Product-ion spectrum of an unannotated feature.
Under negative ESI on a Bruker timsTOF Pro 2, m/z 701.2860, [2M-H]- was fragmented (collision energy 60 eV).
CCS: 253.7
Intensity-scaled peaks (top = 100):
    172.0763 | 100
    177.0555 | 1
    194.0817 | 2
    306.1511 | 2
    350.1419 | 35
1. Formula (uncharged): C21H21NO4
2. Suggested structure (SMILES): COc1cccc(C(CC(=O)O)NC(=O)C2C3Cc4ccccc4C32)c1
